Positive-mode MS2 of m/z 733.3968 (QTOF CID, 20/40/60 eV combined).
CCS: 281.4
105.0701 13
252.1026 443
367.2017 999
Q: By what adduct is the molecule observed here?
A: [2M+H]+
Q: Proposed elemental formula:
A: C22H26N2O3
Q: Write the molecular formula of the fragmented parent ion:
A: C44H53N4O6+
Q: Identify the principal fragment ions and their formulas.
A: 367.2017 C22H27N2O3+; 252.1026 C16H14NO2+
Q: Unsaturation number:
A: 11
Q: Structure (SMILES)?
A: COCC1CCN(C(=O)c2ccc(C(=O)NCc3cccc(C)c3)cc2)C1
